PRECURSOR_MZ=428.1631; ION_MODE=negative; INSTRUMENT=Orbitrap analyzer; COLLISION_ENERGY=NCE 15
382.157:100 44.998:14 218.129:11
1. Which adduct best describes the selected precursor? [M+HCOO]-
2. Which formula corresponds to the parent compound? C21H22FN3O3
3. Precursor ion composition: C22H23FN3O5-
4. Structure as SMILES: NC(=O)C1CCN(c2ccccc2NC(=O)C2Cc3cc(F)ccc3O2)CC1
